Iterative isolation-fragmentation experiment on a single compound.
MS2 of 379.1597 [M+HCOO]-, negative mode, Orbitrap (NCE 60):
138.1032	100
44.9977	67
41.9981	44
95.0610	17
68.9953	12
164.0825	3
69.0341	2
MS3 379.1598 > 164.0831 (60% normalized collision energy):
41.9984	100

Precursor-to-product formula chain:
C15H22F3N4O4- -(C7H12F3NO3)-> C8H10N3O-
1. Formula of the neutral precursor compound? C14H21F3N4O2
2. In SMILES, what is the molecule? c1(CC(C)NC(=O)N2CCC(O)(C(F)(F)F)CC2)cc(C)[nH]n1
